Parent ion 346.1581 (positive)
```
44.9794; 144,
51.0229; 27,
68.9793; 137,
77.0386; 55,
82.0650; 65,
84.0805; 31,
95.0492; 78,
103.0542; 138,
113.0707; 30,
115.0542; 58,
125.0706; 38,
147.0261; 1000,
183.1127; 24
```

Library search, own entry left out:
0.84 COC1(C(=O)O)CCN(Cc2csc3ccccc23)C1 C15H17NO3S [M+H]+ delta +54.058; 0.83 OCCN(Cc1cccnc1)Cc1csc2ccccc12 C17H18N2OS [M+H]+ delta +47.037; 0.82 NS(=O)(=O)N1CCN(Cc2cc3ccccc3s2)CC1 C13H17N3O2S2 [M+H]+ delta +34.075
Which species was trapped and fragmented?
[M+H]+
Which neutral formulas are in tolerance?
C10H19N9O5 (-0.3 ppm), C18H23N3O2S (-0.8 ppm), C16H25FNO4P (+0.9 ppm), C12H22F3N3O5 (-1.0 ppm), C12H29Cl2N5S (-3.6 ppm); 28 CHNOPSFCl formulas within 5 ppm
Formula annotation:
C18H23N3O2S
Assign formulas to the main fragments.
147.0261 C9H7S+, 95.0492 C6H7O+, 82.0650 C5H8N+
Resolved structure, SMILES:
CC(=O)N(C)C1CCN(C(=O)NCc2csc3ccccc23)CC1
Instrument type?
Orbitrap ID-X, MSn scans merged into one pseudo-MS2
Collision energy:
merged NCE 15/20/40/60
